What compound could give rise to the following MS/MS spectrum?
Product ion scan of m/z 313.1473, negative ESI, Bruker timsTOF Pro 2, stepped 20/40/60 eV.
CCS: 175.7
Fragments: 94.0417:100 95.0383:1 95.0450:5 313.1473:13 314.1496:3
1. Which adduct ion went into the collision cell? [M-H]-
2. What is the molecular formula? C17H19FN4O
3. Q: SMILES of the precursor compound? CC1(Cc2ccc(F)cc2)CCCN1C(=O)Nc1ccnnc1
4. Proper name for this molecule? 2-[(4-fluorophenyl)methyl]-2-methyl-N-(pyridazin-4-yl)pyrrolidine-1-carboxamide
